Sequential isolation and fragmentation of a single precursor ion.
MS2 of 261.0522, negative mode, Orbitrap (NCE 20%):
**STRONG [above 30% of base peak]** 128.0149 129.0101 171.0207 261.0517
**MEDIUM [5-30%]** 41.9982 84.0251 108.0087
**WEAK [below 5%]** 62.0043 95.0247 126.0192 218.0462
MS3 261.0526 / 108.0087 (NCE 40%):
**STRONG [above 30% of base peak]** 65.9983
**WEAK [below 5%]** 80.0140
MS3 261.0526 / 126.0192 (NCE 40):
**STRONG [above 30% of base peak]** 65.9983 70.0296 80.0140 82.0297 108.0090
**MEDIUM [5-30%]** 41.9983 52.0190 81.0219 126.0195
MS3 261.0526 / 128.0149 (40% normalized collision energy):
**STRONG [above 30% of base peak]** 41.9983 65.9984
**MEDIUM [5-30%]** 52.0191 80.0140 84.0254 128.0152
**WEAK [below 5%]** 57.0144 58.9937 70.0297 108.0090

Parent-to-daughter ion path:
C9H10FN2O6-, minus C4H8FNO4 gives C5H2NO2-
C9H10FN2O6-, minus C4H7NO4 gives C5H3FNO2-
1. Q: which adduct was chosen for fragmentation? [M-H]-
2. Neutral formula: C9H11FN2O6
3. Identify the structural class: Pyrimidine nucleosides
4. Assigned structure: O=c1[nH]c(=O)n(C2OC(CO)C(O)C2O)cc1F
5. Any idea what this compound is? 5-Fluorouridine
